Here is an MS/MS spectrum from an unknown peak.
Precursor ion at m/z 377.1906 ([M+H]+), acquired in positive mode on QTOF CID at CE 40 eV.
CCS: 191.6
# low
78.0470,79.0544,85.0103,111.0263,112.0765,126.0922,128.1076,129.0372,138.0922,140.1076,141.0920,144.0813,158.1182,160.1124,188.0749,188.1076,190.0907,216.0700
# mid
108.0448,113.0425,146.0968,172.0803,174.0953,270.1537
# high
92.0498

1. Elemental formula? C20H28N2O3S
2. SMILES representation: C=C(C)CCC(=O)N1CCOC2(CCS(=O)(=Nc3ccccc3)CC2)C1
